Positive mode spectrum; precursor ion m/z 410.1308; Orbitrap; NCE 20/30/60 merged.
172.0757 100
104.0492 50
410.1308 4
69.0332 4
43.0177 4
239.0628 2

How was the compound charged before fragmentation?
[M+H]+
What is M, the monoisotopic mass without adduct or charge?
409.1238
Formula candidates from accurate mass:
C14H27ClF2NO6P (+0.6 ppm), C22H17F2N3O3 (-0.7 ppm), C18H29Cl2NO3S (-2.4 ppm); 90 CHNOPSFCl formulas within 5 ppm
Best-fit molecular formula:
C22H17F2N3O3
Annotated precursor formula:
C22H18F2N3O3+
Peak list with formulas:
172.0757 C11H10NO+
Give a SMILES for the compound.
Fc1cc2c(=O)n(C3CC3)c(=O)n(Cc3nc(-c4ccccc4)oc3C)c2cc1F
